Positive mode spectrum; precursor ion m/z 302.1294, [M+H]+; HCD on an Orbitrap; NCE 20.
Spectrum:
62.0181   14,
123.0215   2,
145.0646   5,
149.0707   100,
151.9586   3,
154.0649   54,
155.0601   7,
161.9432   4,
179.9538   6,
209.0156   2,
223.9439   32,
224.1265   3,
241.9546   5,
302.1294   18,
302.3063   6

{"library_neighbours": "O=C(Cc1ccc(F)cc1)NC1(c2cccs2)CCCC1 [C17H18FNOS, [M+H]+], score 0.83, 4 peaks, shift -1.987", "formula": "C19H15N3O", "precursor_ion": "C19H16N3O+", "fragments": "154.0649 C11H8N+; 149.0707 C8H9N2O+", "smiles": "Cc1cc(C)n(N=Cc2ccc3ccccc3c2)c(=O)c1C#N"}
